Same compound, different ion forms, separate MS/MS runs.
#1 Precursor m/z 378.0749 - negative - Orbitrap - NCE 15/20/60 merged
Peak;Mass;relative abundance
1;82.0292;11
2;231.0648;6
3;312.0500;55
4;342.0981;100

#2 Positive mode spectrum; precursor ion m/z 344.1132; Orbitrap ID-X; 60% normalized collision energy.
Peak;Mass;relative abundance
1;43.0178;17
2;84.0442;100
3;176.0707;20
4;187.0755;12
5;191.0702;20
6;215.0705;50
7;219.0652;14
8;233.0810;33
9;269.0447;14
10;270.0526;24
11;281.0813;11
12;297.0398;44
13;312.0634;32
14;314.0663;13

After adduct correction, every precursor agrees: 343.1055 from 378.0749 as [M+Cl]-; 343.1059 from 344.1132 as [M+H]+.
{"formula": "C18H17NO6", "fragments": "from the [M+Cl]- precursor, 342.0981 C18H16NO6-; 312.0500 C16H10NO6-; 82.0292 C4H4NO-", "smiles": "CC(=O)c1c(O)c(C)c(O)c2c1OC1=CC(=O)C(=C(C)N)C(=O)C12C", "name": "Usenamine A", "reported_from": "Dolichousnea longissima"}
